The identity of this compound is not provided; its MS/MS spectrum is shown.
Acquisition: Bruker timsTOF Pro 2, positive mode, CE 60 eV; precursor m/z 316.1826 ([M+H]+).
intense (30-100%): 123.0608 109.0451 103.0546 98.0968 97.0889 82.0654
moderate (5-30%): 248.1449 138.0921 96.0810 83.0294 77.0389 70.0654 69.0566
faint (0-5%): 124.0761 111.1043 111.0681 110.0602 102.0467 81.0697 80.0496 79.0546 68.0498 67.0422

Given [M+H]+, one obtains M = 316.1826 - 1.0073 = 315.1753 Da.
22 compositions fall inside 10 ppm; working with C18H22FN3O (+2.0 ppm; RDBE 9).
Can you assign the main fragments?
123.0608 C8H8F+, loss of C10H15N3O
109.0451 C7H6F+, loss of C11H17N3O; fluorobenzyl
103.0546 C8H7+, loss of C10H16FN3O
98.0968 C6H12N+, loss of C12H11FN2O
97.0889 C6H11N+, loss of C12H12FN2O
96.0810 C6H10N+, loss of C12H13FN2O
82.0654 C5H8N+, loss of C13H15FN2O
Fragment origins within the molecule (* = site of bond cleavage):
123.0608 *CCc1ccccc1F
109.0451 *Cc1ccccc1F
103.0546 *CCc1ccccc1*
98.0968 *CC1CCCCN1*
Assigned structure O=C(CCc1ccccc1F)N1CCCCC1Cn1cccn1; molecular formula C18H22FN3O.
